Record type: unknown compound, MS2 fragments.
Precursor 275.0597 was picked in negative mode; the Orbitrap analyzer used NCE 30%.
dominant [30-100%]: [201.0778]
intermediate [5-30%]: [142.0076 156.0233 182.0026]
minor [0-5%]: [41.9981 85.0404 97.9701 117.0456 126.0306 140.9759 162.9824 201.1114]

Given [M-H]-, one obtains M = 275.0597 + 1.0073 = 276.0670 Da.
How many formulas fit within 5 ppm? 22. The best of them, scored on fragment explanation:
C7H12F4N4OS +0.7 ppm, 86%
C7H13ClN8S -1.0 ppm, 64%
C12H12N4O2S -4.1 ppm, 98%
C9H14Cl2N6 +4.6 ppm, 64%
Top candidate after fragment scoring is C12H12N4O2S at -4.1 ppm with RDBE 9.
The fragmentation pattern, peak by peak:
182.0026 C6H4N3O2S-, loss of C6H7N
156.0233 C5H6N3OS-, loss of C7H5NO
142.0076 C4H4N3OS-, loss of C8H7NO
The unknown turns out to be 2-[(5-hydroxy-6-methyl-1,2,4-triazin-3-yl)sulfanyl]-N-phenylacetamide; its formula is C12H12N4O2S and its SMILES is Cc1n[nH]c(SCC(=O)Nc2ccccc2)nc1=O.
